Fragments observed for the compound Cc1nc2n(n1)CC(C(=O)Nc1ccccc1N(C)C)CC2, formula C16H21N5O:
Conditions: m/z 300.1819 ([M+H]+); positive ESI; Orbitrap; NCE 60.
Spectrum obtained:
intense: 136.0866	134.0835	133.0757
moderate: 173.1071	164.0816	149.1071	122.0835	68.0492
